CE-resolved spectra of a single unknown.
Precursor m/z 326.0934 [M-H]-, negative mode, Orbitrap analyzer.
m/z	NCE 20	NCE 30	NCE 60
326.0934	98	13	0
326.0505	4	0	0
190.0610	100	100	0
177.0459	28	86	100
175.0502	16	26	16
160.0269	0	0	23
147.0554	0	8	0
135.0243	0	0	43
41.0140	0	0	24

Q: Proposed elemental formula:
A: C17H14FN3O3
Q: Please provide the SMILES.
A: COc1cccc(-c2nnc(NC(=O)Cc3ccc(F)cc3)o2)c1
